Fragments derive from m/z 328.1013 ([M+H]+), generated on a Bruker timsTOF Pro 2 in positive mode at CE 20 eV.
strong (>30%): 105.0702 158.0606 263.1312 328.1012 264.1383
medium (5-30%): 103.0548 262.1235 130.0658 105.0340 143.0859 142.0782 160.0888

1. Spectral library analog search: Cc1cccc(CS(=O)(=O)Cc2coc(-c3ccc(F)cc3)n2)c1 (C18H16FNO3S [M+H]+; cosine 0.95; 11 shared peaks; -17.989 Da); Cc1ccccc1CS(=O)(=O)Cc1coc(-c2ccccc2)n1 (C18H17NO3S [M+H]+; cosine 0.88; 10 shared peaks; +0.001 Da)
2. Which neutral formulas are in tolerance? C9H19FN5O3PS (+3.1 ppm), C18H17NO3S (+3.4 ppm), C11H18FNO9 (-7.8 ppm); 60 CHNOPSFCl formulas within 10 ppm
3. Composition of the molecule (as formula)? C18H17NO3S
4. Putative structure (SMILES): Cc1cccc(CS(=O)(=O)Cc2coc(-c3ccccc3)n2)c1
